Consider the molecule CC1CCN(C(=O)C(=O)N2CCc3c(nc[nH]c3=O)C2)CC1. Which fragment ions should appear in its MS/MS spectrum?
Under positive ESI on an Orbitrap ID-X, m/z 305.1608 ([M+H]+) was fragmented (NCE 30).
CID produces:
166.0837:999 126.0910:744 305.1599:152 55.0540:124 83.0851:112 95.0601:76 178.0612:71 164.0684:58 98.0600:43 122.0711:43 206.1293:29 138.0526:25
